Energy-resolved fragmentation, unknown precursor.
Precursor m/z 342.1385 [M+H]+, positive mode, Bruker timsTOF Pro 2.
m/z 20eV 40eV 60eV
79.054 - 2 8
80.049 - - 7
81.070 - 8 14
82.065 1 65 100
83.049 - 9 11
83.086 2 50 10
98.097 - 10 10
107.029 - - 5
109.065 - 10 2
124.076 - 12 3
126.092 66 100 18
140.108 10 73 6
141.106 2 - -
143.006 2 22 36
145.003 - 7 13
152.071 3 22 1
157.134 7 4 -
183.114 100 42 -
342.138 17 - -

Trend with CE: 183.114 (C9H15N2O2+) dominant early, 82.065 (C5H8N+) dominant late.
{"fragments": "183.114 C9H15N2O2+; 152.071 C8H10NO2+; 143.006 C7H5ClF+; 140.108 C8H14NO+; 126.092 C7H12NO+; 98.097 C6H12N+; 83.086 C6H11+; 83.049 C5H7O+", "formula": "C16H21ClFN3O2", "smiles": "CNC(=O)CC1CCN(C(=O)NCc2ccc(Cl)cc2F)CC1"}
